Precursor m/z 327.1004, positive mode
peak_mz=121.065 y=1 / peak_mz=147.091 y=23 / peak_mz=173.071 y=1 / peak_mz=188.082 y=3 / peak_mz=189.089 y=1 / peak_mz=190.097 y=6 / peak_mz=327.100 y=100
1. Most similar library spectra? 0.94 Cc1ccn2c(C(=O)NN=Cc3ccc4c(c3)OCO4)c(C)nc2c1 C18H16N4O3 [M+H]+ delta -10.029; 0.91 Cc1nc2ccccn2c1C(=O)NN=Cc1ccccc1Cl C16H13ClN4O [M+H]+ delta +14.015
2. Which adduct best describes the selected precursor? [M+H]+
3. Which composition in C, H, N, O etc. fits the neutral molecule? C17H15ClN4O
4. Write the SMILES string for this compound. Cc1ccn2c(C(=O)NN=Cc3ccc(Cl)cc3)c(C)nc2c1
5. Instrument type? Orbitrap ID-X
6. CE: 20% (normalized)
